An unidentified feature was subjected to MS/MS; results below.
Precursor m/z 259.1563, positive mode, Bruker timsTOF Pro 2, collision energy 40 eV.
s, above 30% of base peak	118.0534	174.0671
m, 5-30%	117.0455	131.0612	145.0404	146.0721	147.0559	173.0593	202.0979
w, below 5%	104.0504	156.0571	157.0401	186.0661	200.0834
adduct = [M+H]+
fragments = 202.0979 C11H12N3O+, 174.0671 C9H8N3O+, 173.0593 C9H7N3O+, 147.0559 C8H7N2O+, 146.0721 C8H8N3+, 145.0404 C8H5N2O+, 118.0534 C7H6N2+, 117.0455 C7H5N2+
formula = C14H18N4O
rdbe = 8
groups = amide, tertiary amine, pyridine
smiles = CN(C)CC1CN(C(=O)c2cnc3cc[nH]c3c2)C1
